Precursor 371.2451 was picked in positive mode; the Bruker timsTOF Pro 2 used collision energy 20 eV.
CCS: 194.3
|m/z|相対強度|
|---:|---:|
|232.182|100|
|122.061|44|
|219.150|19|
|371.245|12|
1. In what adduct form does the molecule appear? [M+H]+
2. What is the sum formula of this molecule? C21H30N4O2
3. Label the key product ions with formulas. 232.182 C14H22N3+, 219.150 C13H19N2O+, 122.061 C7H8NO+
4. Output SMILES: Cc1c(C(=O)N(C)CC2CCCCN2C(=O)c2ccn(C)c2C)ccn1C
